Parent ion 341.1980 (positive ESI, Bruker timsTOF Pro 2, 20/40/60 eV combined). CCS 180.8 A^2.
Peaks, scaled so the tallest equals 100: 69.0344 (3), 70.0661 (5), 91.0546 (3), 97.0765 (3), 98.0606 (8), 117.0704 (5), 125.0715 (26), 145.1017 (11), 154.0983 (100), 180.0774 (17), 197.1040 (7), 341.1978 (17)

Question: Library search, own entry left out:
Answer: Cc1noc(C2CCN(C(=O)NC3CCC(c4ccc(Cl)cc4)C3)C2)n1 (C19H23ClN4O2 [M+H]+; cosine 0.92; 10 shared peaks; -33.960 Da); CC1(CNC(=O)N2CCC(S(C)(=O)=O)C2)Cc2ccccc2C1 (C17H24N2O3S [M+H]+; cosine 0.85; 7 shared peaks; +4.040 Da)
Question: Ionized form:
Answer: [M+H]+
Question: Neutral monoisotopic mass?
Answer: 340.1899
Question: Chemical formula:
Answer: C19H24N4O2
Question: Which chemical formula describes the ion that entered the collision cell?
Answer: C19H25N4O2+
Question: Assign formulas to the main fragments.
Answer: 180.0774 C8H10N3O2+, 154.0983 C7H12N3O+, 145.1017 C11H13+, 125.0715 C6H9N2O+, 98.0606 C5H8NO+
Question: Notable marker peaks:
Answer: 91.0546 = benzyl/tropylium; 70.0661 = pyrrolinium (proline/pyrrolidine immonium)
Question: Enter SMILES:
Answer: Cc1noc(C2CCN(C(=O)NC3CCc4ccccc4CC3)C2)n1
